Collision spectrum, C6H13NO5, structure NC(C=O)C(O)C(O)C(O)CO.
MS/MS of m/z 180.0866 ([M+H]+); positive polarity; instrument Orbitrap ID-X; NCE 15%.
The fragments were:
> 60.044;23 C2H6NO+
> 72.044;35 C3H6NO+
> 84.044;36 C4H6NO+
> 85.028;11 C4H5O2+
> 96.044;4 C5H6NO+
> 98.060;7 C5H8NO+
> 114.055;4 C5H8NO2+
> 126.055;12 C6H8NO2+
> 127.039;4 C6H7O3+
> 144.066;23 C6H10NO3+
> 162.076;100 C6H12NO4+
> 180.087;7 C6H14NO5+
